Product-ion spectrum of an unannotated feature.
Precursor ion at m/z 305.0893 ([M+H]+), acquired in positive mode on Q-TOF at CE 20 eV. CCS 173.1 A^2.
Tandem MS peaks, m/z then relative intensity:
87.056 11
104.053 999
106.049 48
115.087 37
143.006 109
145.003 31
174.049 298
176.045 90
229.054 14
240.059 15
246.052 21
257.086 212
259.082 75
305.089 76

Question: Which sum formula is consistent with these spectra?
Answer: C13H18ClFN2OS
Question: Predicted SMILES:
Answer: CSCCC(N)C(=O)N(C)Cc1ccc(Cl)c(F)c1
Question: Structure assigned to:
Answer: (2S)-2-amino-N-[(4-chloro-3-fluorophenyl)methyl]-N-methyl-4-(methylsulfanyl)butanamide
